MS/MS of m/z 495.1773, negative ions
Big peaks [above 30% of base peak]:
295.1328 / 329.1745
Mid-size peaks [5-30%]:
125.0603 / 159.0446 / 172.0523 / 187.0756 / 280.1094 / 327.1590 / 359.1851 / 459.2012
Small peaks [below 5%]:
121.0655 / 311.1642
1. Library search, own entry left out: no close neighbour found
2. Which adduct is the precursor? [M+Cl]-
3. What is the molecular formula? C25H32O8
4. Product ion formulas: 459.2012 C25H31O8-; 311.1642 C20H23O3-; 187.0756 C12H11O2-; 172.0523 C11H8O2-; 159.0446 C10H7O2-; 125.0603 C7H9O2-; 121.0655 C8H9O-
5. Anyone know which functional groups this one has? carboxylic acid; ester; ketone; alcohol; steroid-type tetracycle
6. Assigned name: Prednisolone hemisuccinate
7. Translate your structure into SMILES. C12CCC(O)(C(=O)COC(=O)CCC(=O)O)C1(C)CC(O)C1C2CCC2=CC(=O)C=CC21C
8. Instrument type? Orbitrap ID-X, MSn scans merged into one pseudo-MS2
9. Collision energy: stepped or merged NCE 15/20/40/60
